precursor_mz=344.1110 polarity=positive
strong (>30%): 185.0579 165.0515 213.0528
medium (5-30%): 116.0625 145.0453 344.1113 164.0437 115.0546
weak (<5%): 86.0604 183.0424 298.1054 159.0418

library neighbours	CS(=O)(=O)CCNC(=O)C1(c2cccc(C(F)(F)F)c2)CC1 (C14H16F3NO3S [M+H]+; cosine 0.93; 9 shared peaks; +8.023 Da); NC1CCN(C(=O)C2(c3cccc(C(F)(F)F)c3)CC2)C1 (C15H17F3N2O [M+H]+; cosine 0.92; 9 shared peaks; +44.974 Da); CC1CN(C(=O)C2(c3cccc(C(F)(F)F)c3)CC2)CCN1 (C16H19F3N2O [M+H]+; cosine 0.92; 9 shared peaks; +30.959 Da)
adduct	[M+H]+
neutral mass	343.1031
formula	C16H16F3NO4
smiles	O=C(O)C1CN(C(=O)C2(c3cccc(C(F)(F)F)c3)CC2)CCO1
instrument	Bruker timsTOF Pro 2
collision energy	20/40/60 eV combined
ccs	171.4
